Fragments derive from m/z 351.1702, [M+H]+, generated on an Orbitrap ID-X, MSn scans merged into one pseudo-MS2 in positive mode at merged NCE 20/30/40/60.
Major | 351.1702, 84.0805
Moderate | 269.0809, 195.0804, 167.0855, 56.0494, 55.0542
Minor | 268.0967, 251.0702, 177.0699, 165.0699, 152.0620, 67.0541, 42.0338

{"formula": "C21H22N2O3", "smiles": "COc1ccccc1-c1cccc2cc(C(=O)NC3CCNCC3)oc12"}
